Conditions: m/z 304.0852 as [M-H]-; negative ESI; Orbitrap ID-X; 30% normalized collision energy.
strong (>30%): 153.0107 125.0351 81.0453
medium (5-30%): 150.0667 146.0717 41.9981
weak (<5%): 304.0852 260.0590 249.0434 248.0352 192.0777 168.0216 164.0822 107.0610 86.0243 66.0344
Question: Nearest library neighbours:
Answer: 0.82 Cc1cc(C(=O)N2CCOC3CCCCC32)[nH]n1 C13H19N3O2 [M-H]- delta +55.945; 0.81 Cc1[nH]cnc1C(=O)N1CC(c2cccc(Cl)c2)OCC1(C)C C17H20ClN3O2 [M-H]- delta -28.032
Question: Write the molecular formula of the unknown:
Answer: C15H16ClN3O2
Question: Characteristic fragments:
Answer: 41.9981 = cyanate
Question: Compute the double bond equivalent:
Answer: 9
Question: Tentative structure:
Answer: Cc1cc(C(=O)N2CCOC(c3ccc(Cl)cc3)C2)n[nH]1
